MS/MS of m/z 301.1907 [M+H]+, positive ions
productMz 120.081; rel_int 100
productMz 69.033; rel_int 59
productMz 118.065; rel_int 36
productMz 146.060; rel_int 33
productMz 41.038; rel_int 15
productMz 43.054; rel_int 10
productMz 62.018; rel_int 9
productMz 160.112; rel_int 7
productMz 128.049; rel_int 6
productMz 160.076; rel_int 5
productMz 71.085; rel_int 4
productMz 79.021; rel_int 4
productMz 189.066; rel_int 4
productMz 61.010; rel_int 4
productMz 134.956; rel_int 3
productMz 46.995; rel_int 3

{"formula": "C18H24N2O2", "fragments": "120.081 C8H10N+; 118.065 C8H8N+; 69.033 C4H5O+", "name": "1-CYCLOPROPANECARBONYL-N-(3-METHYLBUTYL)-2,3-DIHYDRO-1H-INDOLE-4-CARBOXAMIDE", "smiles": "c1cc(C(=O)NCCC(C)C)c2c(c1)N(C(=O)C1CC1)CC2", "instrument": "Orbitrap ID-X", "collision_energy": "60% (normalized)"}
